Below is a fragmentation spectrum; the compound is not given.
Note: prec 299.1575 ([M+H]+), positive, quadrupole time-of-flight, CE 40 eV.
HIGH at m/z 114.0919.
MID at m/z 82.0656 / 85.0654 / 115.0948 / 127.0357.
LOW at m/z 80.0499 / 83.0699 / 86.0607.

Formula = C15H20F2N2O2
Smiles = N1CCCC1(COC)C(=O)N(C)Cc1ccc(F)cc1F
